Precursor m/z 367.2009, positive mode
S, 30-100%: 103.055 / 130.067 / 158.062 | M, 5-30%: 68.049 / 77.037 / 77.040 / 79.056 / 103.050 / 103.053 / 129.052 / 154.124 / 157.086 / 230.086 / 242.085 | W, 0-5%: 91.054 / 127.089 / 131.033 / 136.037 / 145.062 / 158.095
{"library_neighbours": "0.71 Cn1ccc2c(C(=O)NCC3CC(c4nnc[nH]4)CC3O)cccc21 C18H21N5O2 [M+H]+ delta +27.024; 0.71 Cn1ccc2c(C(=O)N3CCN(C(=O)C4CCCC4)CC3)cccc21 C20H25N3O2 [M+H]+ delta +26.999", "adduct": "[M+Na]+", "formula": "C20H28N2O3", "rdbe": "8", "name": "2-{3-hydroxy-1-[1-(2-methylphenyl)cyclopentanecarbonyl]piperidin-3-yl}acetamide", "smiles": "Cc1ccccc1C1(C(=O)N2CCCC(O)(CC(N)=O)C2)CCCC1", "instrument": "Bruker timsTOF Pro 2", "collision_energy": "60 eV", "ccs": "184.7"}
